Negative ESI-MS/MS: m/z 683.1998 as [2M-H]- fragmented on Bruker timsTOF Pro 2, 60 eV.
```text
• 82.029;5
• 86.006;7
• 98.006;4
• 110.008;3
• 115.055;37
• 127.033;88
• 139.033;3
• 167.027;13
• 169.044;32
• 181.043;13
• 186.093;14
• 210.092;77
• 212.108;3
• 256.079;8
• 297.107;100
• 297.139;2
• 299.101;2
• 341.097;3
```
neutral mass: 342.1038
formula: C18H18N2O3S
smiles: O=C(O)c1csc(CCNC(=O)C2CC23CCc2ccccc23)n1
